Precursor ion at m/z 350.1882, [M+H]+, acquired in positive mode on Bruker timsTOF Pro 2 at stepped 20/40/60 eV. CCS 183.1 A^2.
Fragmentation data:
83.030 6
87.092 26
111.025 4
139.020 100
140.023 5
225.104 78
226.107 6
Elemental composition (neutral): C18H24FN3O3
Connectivity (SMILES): O=C(NC1CCCCC1)N1CCN(C(=O)c2ccc(O)cc2F)CC1
